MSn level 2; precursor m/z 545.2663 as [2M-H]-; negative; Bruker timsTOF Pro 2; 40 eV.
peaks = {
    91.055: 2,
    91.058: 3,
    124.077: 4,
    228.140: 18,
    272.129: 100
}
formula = C16H19NO3
fragments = 272.129 C16H18NO3-, 228.140 C15H18NO-, 124.077 C7H10NO-
rdbe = 8
smiles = O=C(O)c1cccc(CCNC(=O)C2CC2C2CC2)c1
